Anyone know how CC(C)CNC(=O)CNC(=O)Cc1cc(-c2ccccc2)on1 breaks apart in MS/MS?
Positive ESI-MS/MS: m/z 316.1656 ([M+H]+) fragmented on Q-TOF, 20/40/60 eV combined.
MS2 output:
intermediate (5-30%): m/z 74.0963 [C4H12N+]	130.0653 [C9H8N+]	103.0544	77.0384 [C6H5+]
dominant (above 30% of base peak): m/z 186.0554 [C11H8NO2+]	215.0820 [C12H11N2O2+]	105.0339	131.1181 [C6H15N2O+]
CCS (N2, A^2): 182.0
